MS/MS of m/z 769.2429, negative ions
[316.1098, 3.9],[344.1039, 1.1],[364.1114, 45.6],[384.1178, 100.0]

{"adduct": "[2M-H]-", "formula": "C17H18F3N3O4", "smiles": "O=C(c1ccc2c(c1)[nH]c(=O)n2CC(F)(F)F)N1CCOC(C2(O)CC2)C1", "instrument": "Bruker timsTOF Pro 2", "collision_energy": "stepped 20/40/60 eV", "ccs": "264.3"}
